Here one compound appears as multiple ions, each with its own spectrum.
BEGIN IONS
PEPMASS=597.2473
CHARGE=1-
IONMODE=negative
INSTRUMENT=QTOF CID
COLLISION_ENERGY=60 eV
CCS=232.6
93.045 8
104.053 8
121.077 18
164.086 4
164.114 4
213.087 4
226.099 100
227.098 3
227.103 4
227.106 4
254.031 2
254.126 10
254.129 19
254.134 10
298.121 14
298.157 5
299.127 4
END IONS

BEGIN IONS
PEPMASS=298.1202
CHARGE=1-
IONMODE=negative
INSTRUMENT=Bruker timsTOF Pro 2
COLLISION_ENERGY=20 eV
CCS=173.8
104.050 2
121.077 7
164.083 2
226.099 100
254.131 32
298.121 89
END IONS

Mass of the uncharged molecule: 299.1273 from 597.2473 as [2M-H]-, 299.1275 from 298.1202 as [M-H]-.
What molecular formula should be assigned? C16H17N3O3
Main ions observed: from the [M-H]- precursor, 254.131 C15H16N3O-, 226.099 C13H12N3O-, 121.077 C7H9N2-
Assigned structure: C(=O)(NCc1cccc(C(=O)O)c1)c1cnc2n1CCCC2
